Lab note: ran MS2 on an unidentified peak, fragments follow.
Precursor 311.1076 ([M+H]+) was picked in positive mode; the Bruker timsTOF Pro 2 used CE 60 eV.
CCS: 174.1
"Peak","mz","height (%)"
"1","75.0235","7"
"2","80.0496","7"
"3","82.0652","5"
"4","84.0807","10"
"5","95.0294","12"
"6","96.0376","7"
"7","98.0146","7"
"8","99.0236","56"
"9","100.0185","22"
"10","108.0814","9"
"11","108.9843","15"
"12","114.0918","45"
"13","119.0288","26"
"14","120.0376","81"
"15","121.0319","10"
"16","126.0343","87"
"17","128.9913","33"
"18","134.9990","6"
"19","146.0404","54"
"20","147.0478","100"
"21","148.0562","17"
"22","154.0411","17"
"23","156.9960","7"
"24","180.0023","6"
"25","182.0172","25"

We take [M+H]+, so the intact neutral weighs 311.1076 - 1.0073 = 310.1003 Da.
53 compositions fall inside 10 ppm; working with C14H16ClFN4O (+2.1 ppm; RDBE 8).
With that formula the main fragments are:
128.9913 C6H3ClF+, loss of C8H14N4O
114.0918 C6H12NO+, loss of C8H5ClFN3
108.9843 C6H2Cl+, loss of C8H15FN4O
96.0376 C6H5F+, loss of C8H12ClN4O
95.0294 C6H4F+, loss of C8H13ClN4O
84.0807 C5H10N+, loss of C9H7ClFN3O
80.0496 C5H6N+, loss of C9H11ClFN3O
Cleavage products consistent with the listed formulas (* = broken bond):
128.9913 *c1ccc(F)c(Cl)c1
114.0918 *CN1CCCC1CO
108.9843 *c1ccc(*)c(Cl)c1
96.0376 *c1ccc(F)c(*)c1
The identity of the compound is OCC1CCCN1Cc1cn(-c2ccc(F)c(Cl)c2)nn1, formula C14H16ClFN4O.
